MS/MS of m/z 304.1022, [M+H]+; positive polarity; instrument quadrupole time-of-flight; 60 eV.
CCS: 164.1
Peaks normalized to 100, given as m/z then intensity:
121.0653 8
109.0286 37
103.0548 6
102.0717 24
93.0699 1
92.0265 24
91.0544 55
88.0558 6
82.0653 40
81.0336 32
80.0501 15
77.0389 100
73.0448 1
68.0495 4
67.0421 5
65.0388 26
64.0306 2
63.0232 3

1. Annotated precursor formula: C13H19FNO4S+
2. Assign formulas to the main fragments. 121.0653 C8H9O+; 102.0717 C5H9FN+; 91.0544 C7H7+; 88.0558 C4H7FN+; 82.0653 C5H8N+; 81.0336 C5H5O+; 77.0389 C6H5+; 65.0388 C5H5+
3. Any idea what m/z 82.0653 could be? C5H8N+
4. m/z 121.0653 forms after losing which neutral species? C5H10FNO3S
5. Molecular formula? C13H18FNO4S
6. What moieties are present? alcohol, sulfonamide, benzene ring, pyrrolidine
7. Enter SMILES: O=S(=O)(c1ccc(OCC)cc1)N1CC(F)CC1CO
